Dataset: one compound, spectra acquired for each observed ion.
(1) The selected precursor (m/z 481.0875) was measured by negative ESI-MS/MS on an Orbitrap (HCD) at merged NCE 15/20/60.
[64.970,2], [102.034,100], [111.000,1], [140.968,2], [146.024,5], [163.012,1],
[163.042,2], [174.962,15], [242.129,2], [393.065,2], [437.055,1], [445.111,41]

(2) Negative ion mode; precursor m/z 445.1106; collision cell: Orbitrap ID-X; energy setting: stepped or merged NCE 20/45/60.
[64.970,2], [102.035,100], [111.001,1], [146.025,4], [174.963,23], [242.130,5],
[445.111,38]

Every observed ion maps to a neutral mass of 446.1181 from 481.0875 as [M+Cl]-, 446.1179 from 445.1106 as [M-H]-.
Formula	C21H23ClN4O3S
Fragments	from the [M+Cl]- precursor, 445.111 C21H22ClN4O3S-
Smiles	O=c1c2ccccc2c(CNS(=O)(=O)c2cccc(Cl)c2)nn1CCN1CCCC1
